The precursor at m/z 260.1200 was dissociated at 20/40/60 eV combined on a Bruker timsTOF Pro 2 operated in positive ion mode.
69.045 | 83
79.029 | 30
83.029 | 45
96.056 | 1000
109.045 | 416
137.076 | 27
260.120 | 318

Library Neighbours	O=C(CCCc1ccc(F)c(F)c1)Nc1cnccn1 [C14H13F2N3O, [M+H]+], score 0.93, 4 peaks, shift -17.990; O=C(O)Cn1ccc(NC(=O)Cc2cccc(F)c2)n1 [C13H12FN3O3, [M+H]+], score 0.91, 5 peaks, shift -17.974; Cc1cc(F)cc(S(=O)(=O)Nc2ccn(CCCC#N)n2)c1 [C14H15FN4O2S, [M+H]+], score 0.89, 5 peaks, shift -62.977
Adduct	[M+H]+
Formula	C14H14FN3O
Smiles	CC(Cc1cccc(F)c1)C(=O)Nc1cnccn1
